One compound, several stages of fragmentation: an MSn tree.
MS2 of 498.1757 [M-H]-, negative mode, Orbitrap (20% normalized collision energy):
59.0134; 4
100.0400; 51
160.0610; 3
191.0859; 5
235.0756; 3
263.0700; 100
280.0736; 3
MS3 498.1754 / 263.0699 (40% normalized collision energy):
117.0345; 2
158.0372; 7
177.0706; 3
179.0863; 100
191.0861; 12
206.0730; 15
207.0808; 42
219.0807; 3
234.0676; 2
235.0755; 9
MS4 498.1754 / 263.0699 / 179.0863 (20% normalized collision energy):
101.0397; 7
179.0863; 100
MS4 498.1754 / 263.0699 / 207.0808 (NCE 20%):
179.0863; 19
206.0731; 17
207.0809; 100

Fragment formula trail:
C26H28NO9-, minus C9H17NO6 gives C17H11O3-, minus C3O3 gives C14H11-
C26H28NO9-, minus C9H17NO6 gives C17H11O3-, minus C2O2 gives C15H11O-
1. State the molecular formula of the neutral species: C26H29NO9
2. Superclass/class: Organic oxygen compounds > Organooxygen compounds > Carbohydrates and carbohydrate conjugates
3. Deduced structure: COCC1OC(OC2OC(=O)C(C(O)c3ccccc3)=C2c2ccccc2)C(NC(C)=O)C(O)C1O
